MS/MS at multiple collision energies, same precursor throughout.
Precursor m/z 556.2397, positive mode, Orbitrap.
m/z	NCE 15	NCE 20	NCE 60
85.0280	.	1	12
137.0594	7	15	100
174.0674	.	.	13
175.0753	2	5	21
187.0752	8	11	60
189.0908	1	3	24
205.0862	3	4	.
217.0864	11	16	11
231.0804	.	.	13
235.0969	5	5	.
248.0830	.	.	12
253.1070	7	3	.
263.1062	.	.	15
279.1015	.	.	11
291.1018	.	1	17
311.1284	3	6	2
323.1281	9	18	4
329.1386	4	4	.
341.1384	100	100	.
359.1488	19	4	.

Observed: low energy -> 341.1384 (C20H21O5+) base peak; high energy -> 137.0594 (C8H9O2+) base peak.
{"adduct": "[M+NH4]+", "fragments": "359.1488 C20H23O6+; 341.1384 C20H21O5+; 323.1281 C20H19O4+; 291.1018 C19H15O3+; 279.1015 C18H15O3+; 263.1062 C18H15O2+; 248.0830 C17H12O2+; 217.0864 C13H13O3+", "formula": "C26H34O12", "class": "Lignan glycosides", "name": "(+)-Cycloolivil glucoside", "smiles": "COc1cc2c(cc1O)C(c1ccc(OC3OC(CO)C(O)C(O)C3O)c(OC)c1)C(CO)C(O)(CO)C2"}
